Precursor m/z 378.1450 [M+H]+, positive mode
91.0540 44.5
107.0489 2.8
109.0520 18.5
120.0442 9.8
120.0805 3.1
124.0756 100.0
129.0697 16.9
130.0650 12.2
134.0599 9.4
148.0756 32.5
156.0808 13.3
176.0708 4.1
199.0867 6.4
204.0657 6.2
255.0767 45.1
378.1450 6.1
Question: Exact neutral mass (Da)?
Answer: 377.1376
Question: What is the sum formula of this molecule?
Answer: C21H19N3O4
Question: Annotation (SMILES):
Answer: c1(Cc2ccccc2)cc(C(=O)NC2COc3ccccc3N(C)C2=O)no1
Question: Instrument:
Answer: Orbitrap ID-X
Question: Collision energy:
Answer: NCE 20/30/60 merged
